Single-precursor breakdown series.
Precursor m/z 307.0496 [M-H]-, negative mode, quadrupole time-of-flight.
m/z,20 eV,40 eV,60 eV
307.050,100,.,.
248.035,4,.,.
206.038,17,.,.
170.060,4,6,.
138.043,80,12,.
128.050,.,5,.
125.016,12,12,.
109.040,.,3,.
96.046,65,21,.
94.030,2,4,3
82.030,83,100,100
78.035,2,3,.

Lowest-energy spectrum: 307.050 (C14H12ClN2O4-) on top. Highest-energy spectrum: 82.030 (C4H4NO-) on top.
{"fragments": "138.043 C6H6N2O2-; 125.016 C7H6Cl-; 82.030 C4H4NO-", "formula": "C14H13ClN2O4", "smiles": "Cc1cc(C(=O)N(CC(=O)O)Cc2ccccc2Cl)no1"}
